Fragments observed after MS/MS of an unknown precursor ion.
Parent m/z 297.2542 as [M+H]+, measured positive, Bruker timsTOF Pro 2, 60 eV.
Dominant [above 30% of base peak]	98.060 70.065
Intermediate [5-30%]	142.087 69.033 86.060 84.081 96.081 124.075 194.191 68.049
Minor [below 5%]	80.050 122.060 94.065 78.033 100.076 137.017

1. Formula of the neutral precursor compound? C17H32N2O2
2. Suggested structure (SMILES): CC(C)(C)C1CCCN(CC(O)CN2CCCC2=O)CC1
